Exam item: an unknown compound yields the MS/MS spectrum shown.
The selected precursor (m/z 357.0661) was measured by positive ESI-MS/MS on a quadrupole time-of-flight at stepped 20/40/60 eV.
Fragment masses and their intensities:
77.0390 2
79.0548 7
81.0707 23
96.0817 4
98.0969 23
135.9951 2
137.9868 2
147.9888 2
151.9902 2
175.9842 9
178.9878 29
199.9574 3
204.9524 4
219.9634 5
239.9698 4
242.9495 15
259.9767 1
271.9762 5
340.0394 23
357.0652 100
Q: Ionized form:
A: [M+H]+
Q: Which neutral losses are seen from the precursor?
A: H3N (ammonia) to 340.0394
Q: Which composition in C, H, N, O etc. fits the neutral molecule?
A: C13H16ClF3N2O2S
Q: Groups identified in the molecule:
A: primary amine, sulfonamide, benzene ring, trifluoromethyl, aryl chloride
Q: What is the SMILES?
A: NC1CCCCC1NS(=O)(=O)c1c(Cl)cccc1C(F)(F)F
Q: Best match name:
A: N-[(1R,2R)-2-aminocyclohexyl]-2-chloro-6-(trifluoromethyl)benzene-1-sulfonamide
